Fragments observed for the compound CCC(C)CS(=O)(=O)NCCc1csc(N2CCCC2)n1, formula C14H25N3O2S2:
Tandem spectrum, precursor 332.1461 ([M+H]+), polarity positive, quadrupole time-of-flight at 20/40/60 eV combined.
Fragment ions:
strong (>30%): 332.147 181.080
medium (5-30%): 169.080 168.072 139.033
weak (<5%): 85.011 127.033 97.077
